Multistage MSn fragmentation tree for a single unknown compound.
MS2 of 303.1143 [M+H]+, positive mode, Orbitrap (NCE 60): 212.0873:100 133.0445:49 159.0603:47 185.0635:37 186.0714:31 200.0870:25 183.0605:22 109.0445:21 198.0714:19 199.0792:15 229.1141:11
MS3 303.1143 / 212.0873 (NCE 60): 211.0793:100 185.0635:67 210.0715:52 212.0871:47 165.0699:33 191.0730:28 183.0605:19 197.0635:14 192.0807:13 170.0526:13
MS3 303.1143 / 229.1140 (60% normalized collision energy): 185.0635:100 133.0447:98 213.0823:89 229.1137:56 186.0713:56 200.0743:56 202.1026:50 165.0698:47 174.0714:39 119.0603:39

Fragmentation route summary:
C16H16FN2O3+, minus C2H2O3 gives C14H14FN2+
Formula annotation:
C16H15FN2O3
Suggested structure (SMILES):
O=C(NCCCc1cccc(F)c1)c1ccnc(C(=O)O)c1
